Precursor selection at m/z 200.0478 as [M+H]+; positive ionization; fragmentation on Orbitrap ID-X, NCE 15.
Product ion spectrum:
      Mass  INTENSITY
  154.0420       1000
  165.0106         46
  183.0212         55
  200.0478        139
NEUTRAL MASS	199.0400
FORMULA	C9H10ClNO2
SMILES	NC(Cc1ccc(Cl)cc1)C(=O)O
NAME	Fenclonine
